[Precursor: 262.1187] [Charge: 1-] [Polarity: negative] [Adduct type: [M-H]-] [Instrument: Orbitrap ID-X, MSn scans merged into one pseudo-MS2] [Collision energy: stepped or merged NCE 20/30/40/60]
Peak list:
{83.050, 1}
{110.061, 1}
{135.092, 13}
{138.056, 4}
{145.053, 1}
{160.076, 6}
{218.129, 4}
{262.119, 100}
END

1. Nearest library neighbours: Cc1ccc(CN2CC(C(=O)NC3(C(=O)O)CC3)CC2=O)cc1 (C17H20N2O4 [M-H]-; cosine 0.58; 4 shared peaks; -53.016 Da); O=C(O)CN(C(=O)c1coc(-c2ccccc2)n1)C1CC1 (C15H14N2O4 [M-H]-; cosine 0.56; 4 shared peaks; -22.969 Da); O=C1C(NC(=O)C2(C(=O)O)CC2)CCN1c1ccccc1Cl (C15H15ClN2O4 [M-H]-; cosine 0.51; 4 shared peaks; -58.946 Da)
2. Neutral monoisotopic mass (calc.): 263.1270
3. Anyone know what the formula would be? C13H17N3O3
4. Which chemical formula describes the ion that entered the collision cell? C13H16N3O3-
5. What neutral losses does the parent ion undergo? CO2 (carbon dioxide) to 218.129
6. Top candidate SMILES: C(=O)(O)C1CC(=O)N(C2CC2)C1c1cnn(C)c1C
